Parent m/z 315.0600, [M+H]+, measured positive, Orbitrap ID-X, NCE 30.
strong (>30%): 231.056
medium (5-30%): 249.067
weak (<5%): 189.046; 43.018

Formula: C16H11FN2O2S
Precursor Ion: C16H12FN2O2S+
Fragments: 231.056 C12H8FN2O2+
Smiles: CC(=O)c1nn(-c2ccc(F)cc2)cc1C(=O)c1cccs1
